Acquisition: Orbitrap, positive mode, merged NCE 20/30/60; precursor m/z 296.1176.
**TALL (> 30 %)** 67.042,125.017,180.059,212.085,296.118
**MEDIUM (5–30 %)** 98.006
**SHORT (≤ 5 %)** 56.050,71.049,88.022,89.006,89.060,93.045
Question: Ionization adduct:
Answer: [M+H]+
Question: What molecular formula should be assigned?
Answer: C12H17N5O2S
Question: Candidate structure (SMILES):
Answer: CCc1nsc(N2CC(OC)CC2c2nnc(C)o2)n1
